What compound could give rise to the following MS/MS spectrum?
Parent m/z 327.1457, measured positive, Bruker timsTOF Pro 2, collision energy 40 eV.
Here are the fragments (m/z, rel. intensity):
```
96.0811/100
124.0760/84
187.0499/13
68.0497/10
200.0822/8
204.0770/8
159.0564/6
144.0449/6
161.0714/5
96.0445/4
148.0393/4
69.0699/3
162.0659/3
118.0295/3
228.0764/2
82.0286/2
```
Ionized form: [M+H]+. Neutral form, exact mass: 326.1379. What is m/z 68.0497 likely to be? C4H6N+. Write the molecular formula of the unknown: C17H18N4O3. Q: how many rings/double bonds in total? 11. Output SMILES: Cc1nnc(-c2cccc(C(=O)NC3CC(=O)N(C4CC4)C3)c2)o1.
